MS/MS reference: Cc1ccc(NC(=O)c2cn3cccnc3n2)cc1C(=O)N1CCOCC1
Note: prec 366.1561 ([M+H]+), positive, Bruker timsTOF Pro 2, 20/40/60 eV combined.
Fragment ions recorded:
91.0298 [2%]
118.0405 [9%] (C6H4N3+)
146.0355 [52%] (C7H4N3O+)
196.0878 [3%]
208.0780 [5%]
223.0986 [16%] (C13H11N4+)
224.0922 [4%]
251.0935 [16%] (C14H11N4O+)
279.0883 [100%] (C15H11N4O2+)
348.1464 [3%] (C19H18N5O2+)
366.1569 [18%] (C19H20N5O3+)
